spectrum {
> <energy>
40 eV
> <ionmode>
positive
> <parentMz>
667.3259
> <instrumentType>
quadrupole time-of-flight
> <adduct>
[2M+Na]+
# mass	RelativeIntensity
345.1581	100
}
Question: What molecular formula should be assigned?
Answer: C20H22N2O2
